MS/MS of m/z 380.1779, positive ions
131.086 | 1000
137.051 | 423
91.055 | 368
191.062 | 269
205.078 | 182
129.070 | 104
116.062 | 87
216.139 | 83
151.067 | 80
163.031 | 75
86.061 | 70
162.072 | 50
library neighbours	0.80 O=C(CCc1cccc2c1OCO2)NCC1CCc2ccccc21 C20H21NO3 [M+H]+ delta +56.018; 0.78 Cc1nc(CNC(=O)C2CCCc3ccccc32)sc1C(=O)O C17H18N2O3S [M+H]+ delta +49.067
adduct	[M+H]+
candidate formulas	C16H28Cl2FN5 (+0.1 ppm), C11H25ClF3N7O2 (-1.1 ppm), C22H22FN3O2 (+2.7 ppm), C19H23F6N (-7.5 ppm), C14H29F3NO5P (-7.7 ppm); 77 CHNOPSFCl formulas within 10 ppm
formula	C22H22FN3O2
groups	amide; benzene ring; aryl fluoride
smiles	O=C(CCCc1nc(-c2ccc(F)cc2)no1)N1CCC1Cc1ccccc1
instrument	Bruker timsTOF Pro 2
collision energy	40 eV
ccs	191.1
